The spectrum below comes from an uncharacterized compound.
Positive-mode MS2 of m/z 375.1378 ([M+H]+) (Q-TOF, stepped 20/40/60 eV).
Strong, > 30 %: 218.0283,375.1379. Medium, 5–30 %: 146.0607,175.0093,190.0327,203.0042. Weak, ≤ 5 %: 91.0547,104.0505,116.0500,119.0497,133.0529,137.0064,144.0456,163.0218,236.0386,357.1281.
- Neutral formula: C19H22N2O4S
- Which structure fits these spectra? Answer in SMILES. COc1ccccc1-c1nc(C(=O)N2CCCC(CCC(=O)O)C2)cs1
